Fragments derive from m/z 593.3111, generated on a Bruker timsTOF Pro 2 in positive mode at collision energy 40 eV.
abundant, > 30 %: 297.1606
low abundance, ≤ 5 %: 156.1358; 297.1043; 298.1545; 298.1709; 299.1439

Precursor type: [2M+H]+
Monoisotopic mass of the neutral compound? 296.1525
Give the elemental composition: C18H20N2O2
Assign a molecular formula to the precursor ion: C36H41N4O4+
Proposed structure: O=C(Cc1cnc2ccccc2c1)N1CCC(O)(C2CC2)C1
